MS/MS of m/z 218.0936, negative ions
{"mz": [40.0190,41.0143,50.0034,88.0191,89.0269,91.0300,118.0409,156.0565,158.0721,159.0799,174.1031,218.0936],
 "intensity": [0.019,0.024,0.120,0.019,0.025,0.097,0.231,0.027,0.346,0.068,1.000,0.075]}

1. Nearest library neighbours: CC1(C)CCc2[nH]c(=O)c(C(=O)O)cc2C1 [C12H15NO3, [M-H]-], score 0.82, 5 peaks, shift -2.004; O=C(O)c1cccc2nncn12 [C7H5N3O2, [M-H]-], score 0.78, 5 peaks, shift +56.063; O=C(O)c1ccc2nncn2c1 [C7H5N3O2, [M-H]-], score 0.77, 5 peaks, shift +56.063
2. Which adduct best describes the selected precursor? [M-H]-
3. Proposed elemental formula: C11H13N3O2
4. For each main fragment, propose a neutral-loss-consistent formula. 174.1031 C10H12N3-; 159.0799 C9H9N3-; 158.0721 C9H8N3-; 118.0409 C6H4N3-
5. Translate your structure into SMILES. CC(C)(C)c1nnc2ccc(C(=O)O)cn12
6. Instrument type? Orbitrap ID-X, MSn scans merged into one pseudo-MS2
7. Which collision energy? NCE 20/30/40/60 merged
